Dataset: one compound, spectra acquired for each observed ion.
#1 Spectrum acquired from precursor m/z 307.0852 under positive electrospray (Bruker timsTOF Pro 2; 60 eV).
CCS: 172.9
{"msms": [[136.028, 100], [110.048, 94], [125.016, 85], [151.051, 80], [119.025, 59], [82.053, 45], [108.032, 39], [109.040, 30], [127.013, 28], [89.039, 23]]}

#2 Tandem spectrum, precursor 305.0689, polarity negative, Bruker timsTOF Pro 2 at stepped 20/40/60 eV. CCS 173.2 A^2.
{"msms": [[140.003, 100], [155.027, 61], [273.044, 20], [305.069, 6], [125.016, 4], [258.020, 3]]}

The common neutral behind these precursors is 306.0779 from 307.0852 as [M+H]+, 306.0762 from 305.0689 as [M-H]-.
- Give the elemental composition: C15H15ClN2O3
- MS2 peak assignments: from the [M-H]- precursor, 273.044 C14H10ClN2O2-, 155.027 C8H8ClO-, 140.003 C7H5ClO-, 125.016 C7H6Cl-
- Compound: 2-(5-chloro-2-methoxyphenyl)-N-(6-methoxypyridin-3-yl)acetamide
- Resolved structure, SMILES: COc1ccc(NC(=O)Cc2cc(Cl)ccc2OC)cn1
